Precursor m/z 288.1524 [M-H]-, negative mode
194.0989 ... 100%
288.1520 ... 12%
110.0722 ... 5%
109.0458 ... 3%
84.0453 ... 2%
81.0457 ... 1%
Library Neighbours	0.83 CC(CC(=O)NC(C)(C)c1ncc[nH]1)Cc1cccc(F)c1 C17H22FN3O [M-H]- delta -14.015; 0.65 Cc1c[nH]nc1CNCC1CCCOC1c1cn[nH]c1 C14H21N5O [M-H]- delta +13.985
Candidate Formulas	C18H24ClN (-0.2 ppm), C16H20FN3O (+2.2 ppm), C11H20F5N3 (+6.7 ppm), C9H17F2N9 (+7.5 ppm), C11H23N5O2S (+8.4 ppm); 13 CHNOPSFCl formulas within 10 ppm
Formula	C16H20FN3O
Fragments	194.0989 C11H13FNO-; 110.0722 C5H8N3-; 109.0458 C7H6F-
Smiles	Cc1c[nH]c(CNC(=O)CC(C)Cc2cccc(F)c2)n1
Name	4-(3-fluorophenyl)-3-methyl-N-[(4-methyl-1H-imidazol-2-yl)methyl]butanamide
Instrument	Bruker timsTOF Pro 2
Collision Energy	stepped 20/40/60 eV
Ccs	172.4
